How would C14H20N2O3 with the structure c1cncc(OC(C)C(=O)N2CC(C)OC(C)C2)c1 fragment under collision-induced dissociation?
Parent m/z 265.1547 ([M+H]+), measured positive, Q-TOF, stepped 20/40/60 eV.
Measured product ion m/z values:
(68.050, 2) [C4H6N+]
(78.034, 2) [C5H4N+]
(84.081, 6) [C5H10N+]
(96.045, 100) [C5H6NO+]
(98.097, 4) [C6H12N+]
(114.092, 9) [C6H12NO+]
(116.107, 4) [C6H14NO+]
(142.123, 50) [C8H16NO+]
(150.055, 3) [C8H8NO2+]
(170.118, 6) [C9H16NO2+]
(265.155, 37) [C14H21N2O3+]
